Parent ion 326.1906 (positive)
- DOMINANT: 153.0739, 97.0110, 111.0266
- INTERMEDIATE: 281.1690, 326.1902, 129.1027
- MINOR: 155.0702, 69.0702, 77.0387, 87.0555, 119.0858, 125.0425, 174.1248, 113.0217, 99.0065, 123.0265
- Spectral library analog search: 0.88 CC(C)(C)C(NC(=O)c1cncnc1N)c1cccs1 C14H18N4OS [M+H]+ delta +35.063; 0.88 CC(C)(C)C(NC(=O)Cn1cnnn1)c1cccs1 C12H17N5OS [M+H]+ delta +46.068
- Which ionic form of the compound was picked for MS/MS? [M+H]+
- Monoisotopic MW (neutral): 325.1824
- Anyone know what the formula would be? C16H27N3O2S
- Which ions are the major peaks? 281.1690 C15H25N2OS+; 153.0739 C9H13S+; 97.0110 C5H5S+
- What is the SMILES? CC(C)N(CC(N)=O)CC(=O)NC(c1cccs1)C(C)(C)C
- Which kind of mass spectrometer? Bruker timsTOF Pro 2
- Energy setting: stepped 20/40/60 eV
- Collision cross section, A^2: 181.0
